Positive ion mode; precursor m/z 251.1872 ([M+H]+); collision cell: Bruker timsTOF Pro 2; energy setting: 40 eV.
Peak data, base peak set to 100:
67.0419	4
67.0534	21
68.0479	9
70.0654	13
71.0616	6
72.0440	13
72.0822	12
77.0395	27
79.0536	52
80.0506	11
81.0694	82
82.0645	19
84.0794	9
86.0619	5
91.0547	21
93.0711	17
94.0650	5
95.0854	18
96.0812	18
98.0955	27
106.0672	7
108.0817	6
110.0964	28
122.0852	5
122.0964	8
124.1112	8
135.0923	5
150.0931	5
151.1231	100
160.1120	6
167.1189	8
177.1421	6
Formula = C13H22N4O
Groups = alcohol, secondary amine
Name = {1-[(1R,2S)-2-[(2-methylprop-2-en-1-yl)amino]cyclohexyl]-1H-1,2,3-triazol-4-yl}methanol
Smiles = C=C(C)CNC1CCCCC1n1cc(CO)nn1
